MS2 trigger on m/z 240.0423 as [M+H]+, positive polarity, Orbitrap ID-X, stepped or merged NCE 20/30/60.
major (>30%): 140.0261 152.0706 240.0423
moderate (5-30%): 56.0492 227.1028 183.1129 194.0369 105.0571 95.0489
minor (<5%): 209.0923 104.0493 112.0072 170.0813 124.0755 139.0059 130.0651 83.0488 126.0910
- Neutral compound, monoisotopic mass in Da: 239.0349
- Formula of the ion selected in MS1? C11H11ClNO3+
- Fragment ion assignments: 194.0369 C10H9ClNO+, 140.0261 C7H7ClN+, 112.0072 C6H5Cl+, 105.0571 C7H7N+, 104.0493 C7H6N+, 56.0492 C3H6N+
- Propose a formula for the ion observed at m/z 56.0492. C3H6N+
- What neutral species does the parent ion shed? CH2O2 (formic acid (or H2O + CO)) to 194.0369
- What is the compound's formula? C11H10ClNO3
- Double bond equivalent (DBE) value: 7
- functional_groups: carboxylic acid, lactam, benzene ring, aryl chloride
- Write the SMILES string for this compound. C1(C(=O)O)CC(=O)N(c2ccc(Cl)cc2)C1
- Record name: 1-(4-chlorophenyl)-5-oxopyrrolidine-3-carboxylic acid
